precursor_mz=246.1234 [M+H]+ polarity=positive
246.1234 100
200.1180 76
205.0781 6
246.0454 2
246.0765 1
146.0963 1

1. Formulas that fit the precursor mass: C13H15N3O2 (-1.2 ppm), C8H16ClN7 (+2.3 ppm), C5H17ClFN7O (-2.4 ppm); 5 CHNOPSFCl formulas within 5 ppm
2. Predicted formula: C13H15N3O2
3. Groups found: carboxylic acid; pyridine; pyrazole
4. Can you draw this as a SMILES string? Cc1cc(C)c2c(C3CC3)nn(CC(=O)O)c2n1
5. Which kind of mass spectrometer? Orbitrap ID-X
6. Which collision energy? NCE 20%
